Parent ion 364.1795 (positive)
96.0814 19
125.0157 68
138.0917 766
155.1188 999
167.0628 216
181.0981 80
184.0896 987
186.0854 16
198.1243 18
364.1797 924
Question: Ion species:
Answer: [M+H]+
Question: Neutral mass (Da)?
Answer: 363.1714
Question: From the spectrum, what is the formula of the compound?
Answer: C19H26ClN3O2
Question: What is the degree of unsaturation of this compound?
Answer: 8
Question: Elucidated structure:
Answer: Cc1noc(C)c1CC(C)NC(=O)NCC(C)(C)c1cccc(Cl)c1
Question: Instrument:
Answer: Bruker timsTOF Pro 2
Question: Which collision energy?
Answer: 20 eV
Question: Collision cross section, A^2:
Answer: 179.4
